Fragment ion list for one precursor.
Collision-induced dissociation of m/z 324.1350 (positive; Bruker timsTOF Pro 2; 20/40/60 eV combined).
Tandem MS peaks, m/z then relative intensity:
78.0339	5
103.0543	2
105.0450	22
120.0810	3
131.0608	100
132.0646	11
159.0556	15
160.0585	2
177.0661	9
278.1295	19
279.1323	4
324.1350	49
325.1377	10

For [M+H]+ the neutral molecule weighs 324.1350 - 1.0073 = 323.1277.
Entry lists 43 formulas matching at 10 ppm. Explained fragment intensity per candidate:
C15H18FN3O4 -1.3 ppm, 77%
C18H17N3O3 +2.3 ppm, 86%
C12H18N7O2P +5.5 ppm, 84%
C11H14FN9O2 +7.0 ppm, 86%
C13H15F2N7O -8.9 ppm, 82%
Rather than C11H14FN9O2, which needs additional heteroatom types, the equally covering C18H17N3O3 is selected (+2.3 ppm, RDBE 12).
Fragment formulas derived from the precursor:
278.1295 C17H16N3O+, loss of formic acid (or H2O + CO) (CH2O2)
159.0556 C9H7N2O+, loss of C9H11NO2
131.0608 C8H7N2+, loss of C10H11NO3
120.0810 C8H10N+, loss of C10H8N2O3; phenylalanine immonium
Portions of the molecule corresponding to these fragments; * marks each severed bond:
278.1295 *C(Cc1ccccc1)NC(=O)Cc1cn2ccccc2n1
159.0556 *C(=O)Cc1cn2ccccc2n1
131.0608 *Cc1cn2ccccc2n1
120.0810 *NC(*)Cc1ccccc1
The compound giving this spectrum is (2R)-2-(2-{imidazo[1,2-a]pyridin-2-yl}acetamido)-3-phenylpropanoic acid, C18H17N3O3, SMILES O=C(Cc1cn2ccccc2n1)NC(Cc1ccccc1)C(=O)O.
